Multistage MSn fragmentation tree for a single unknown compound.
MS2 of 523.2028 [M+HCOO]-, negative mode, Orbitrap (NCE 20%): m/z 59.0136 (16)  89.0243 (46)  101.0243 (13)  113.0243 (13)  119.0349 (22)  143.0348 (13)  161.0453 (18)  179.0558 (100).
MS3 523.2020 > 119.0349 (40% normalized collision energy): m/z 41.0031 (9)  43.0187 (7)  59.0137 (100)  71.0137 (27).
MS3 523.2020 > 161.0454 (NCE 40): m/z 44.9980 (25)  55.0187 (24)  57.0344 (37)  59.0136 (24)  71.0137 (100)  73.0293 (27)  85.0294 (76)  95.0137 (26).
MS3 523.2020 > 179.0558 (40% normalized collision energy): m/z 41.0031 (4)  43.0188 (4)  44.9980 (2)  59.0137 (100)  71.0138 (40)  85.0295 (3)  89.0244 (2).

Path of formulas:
C22H35O14- -(C18H28O10)-> C4H7O4-
C22H35O14- -(C16H26O9)-> C6H9O5-
C22H35O14- -(C16H24O8)-> C6H11O6-
1. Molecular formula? C21H34O12
2. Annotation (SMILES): CC(C)CC(=O)OC1OC=C(COC2OC(CO)C(O)C(O)C2O)C2CC(O)C(O)(CO)C12
3. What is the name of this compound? Kanokoside B
4. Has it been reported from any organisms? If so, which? Viburnum suspensum, Viburnum tinus
